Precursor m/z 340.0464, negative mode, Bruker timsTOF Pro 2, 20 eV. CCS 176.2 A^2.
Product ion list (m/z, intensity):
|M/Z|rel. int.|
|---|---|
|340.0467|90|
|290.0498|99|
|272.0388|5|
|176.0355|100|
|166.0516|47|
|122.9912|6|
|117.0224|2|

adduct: [M-H]-
formula: C15H13F2NO4S
smiles: COC(=O)c1ccc(NC(=O)Cc2ccsc2)c(OC(F)F)c1
